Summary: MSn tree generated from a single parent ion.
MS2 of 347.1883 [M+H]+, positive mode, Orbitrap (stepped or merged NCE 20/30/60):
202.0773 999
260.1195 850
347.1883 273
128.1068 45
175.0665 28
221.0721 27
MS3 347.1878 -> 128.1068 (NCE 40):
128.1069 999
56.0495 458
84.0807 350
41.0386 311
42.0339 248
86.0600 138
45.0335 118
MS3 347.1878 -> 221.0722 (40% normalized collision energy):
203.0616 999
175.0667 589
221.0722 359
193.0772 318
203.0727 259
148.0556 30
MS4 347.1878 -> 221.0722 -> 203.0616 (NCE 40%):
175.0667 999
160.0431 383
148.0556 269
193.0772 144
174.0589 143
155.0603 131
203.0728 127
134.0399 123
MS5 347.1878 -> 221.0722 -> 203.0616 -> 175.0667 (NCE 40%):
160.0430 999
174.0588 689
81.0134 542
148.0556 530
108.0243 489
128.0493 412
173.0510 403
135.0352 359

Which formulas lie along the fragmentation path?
C18H24FN4O2+ -(C11H10FN3O)-> C7H14NO+
FORMULA	C18H23FN4O2
SMILES	O=C(NC(C)CN1CCOCC1)c1cc(F)cc2nc(C)c(C)nc12
